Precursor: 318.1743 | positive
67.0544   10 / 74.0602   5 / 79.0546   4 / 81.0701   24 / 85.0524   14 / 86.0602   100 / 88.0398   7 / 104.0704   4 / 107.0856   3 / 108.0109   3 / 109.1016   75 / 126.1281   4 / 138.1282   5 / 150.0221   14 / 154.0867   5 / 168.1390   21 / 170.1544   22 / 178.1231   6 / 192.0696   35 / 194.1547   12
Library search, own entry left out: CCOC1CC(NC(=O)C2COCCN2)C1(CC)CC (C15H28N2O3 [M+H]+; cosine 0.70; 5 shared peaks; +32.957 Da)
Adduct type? [M+H]+
Which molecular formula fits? C15H27NO4S
Major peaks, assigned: 192.0696 C7H14NO3S+; 170.1544 C10H20NO+; 109.1016 C8H13+; 86.0602 C4H8NO+; 81.0701 C6H9+
SMILES: CC(C)S(=O)(=O)CC(=O)N1CCOC2(CCCCCC2)C1
Instrument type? Bruker timsTOF Pro 2
Energy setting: 40 eV
Collision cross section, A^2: 173.6
